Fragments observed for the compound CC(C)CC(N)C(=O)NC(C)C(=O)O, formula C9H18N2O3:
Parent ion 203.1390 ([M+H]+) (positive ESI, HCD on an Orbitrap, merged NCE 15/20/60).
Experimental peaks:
TALL [>30%]: 86.0959 [C5H12N+] | MEDIUM [5-30%]: 44.0493 [C2H6N+]; 203.1389 [C9H19N2O3+] | SHORT [<5%]: 43.0541 [C3H7+]; 41.0384 [C3H5+]
